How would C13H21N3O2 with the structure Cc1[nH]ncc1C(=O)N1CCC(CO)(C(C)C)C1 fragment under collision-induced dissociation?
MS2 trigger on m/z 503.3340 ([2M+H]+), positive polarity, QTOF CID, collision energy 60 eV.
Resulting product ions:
144.140:100[C8H18NO+] 109.040:93[C5H5N2O+] 252.170:20[C13H22N3O2+] 126.130:10[C8H16N+]
Ion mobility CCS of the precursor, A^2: 224.7
